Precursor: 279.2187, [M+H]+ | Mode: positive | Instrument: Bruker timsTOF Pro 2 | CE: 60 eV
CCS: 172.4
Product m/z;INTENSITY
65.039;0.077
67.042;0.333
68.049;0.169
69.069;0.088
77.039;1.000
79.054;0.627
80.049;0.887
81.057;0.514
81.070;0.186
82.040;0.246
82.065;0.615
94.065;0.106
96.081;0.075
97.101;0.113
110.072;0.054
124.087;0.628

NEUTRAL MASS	278.2107
FRAGMENTS	124.087 C6H10N3+; 82.065 C5H8N+; 82.040 C3H4N3+; 81.070 C6H9+; 81.057 C5H7N+; 80.049 C5H6N+; 79.054 C6H7+; 67.042 C4H5N+
FORMULA	C15H26N4O
GROUPS	amide
SMILES	CC1CCC(N(C)C(=O)CCCCc2c[nH]nn2)CC1
